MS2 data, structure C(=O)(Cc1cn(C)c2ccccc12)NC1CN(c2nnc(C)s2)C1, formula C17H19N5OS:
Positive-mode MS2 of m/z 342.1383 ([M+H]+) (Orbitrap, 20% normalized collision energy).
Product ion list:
strong (>30%): 342.1377 [C17H20N5OS+]
medium (5-30%): 144.0807 [C10H10N+] 154.0431 [C6H8N3S+] 171.0698 [C6H11N4S+] 197.0490 [C7H9N4OS+]
